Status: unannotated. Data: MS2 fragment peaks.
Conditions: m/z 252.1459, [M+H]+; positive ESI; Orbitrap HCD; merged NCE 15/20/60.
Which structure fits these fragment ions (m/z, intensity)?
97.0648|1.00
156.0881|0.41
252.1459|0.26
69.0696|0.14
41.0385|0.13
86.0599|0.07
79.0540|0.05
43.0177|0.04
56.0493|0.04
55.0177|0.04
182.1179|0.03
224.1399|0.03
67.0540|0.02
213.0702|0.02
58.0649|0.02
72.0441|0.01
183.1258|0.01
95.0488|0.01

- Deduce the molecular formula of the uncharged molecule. C11H17N5O2
- Groups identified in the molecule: amide, morpholine
- Structural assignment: CC1(C)CC1C(=O)N1CCOC(c2nn[nH]n2)C1
